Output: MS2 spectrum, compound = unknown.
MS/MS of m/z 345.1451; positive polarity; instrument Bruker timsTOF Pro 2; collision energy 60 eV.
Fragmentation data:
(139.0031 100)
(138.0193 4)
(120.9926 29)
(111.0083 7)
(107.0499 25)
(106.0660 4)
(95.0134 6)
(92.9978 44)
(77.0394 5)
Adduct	[M+H]+
Precursor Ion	C18H21N2O5+
Diagnostic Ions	77.0394 = phenyl
Formula	C18H20N2O5
Smiles	CC(=O)N(Cc1ccc(NC(=O)c2cc(C(=O)O)co2)cc1)C(C)C
